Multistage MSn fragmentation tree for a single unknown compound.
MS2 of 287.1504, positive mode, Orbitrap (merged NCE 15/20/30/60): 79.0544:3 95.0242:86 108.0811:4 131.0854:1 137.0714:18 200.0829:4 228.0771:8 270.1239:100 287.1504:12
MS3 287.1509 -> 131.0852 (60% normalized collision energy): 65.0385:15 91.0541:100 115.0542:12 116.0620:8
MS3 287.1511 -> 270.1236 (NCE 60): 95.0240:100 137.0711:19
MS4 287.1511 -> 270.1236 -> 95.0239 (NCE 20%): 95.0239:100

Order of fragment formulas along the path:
C15H19N4O2+ -(H3N)-> C15H16N3O2+ -(C11H13NO)-> C4H3N2O+
{"adduct": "[M+H]+", "formula": "C15H18N4O2", "smiles": "Cc1ccc(C(N)=O)cc1NC(=O)c1cnn(C(C)C)c1"}
